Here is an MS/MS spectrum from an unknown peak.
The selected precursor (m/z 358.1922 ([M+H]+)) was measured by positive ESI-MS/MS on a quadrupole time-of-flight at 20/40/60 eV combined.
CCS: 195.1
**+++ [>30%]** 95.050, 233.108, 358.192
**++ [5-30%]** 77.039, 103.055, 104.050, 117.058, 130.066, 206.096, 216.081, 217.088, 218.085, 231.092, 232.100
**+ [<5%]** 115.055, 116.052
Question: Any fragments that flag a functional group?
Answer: 77.039 = phenyl
Question: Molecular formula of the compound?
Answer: C23H23N3O
Question: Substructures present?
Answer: amide; benzene ring; pyrazole
Question: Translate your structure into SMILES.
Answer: CN(Cc1cn(-c2ccccc2)nc1-c1ccccc1)C(=O)C1=CCCC1
